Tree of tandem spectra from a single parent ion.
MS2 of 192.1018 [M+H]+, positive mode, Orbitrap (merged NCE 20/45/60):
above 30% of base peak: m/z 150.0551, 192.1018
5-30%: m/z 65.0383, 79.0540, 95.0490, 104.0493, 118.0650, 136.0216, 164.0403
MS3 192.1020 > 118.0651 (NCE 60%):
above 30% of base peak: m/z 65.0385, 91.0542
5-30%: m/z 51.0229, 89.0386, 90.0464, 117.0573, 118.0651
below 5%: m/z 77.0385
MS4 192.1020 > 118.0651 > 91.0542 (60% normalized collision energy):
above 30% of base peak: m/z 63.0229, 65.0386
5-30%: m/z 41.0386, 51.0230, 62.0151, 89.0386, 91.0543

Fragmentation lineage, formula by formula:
C11H14NO2+ -(C3H6O2)-> C8H8N+ -(CHN)-> C7H7+
Molecular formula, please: C11H13NO2. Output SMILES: O=C(O)c1cccc(N2CCCC2)c1.
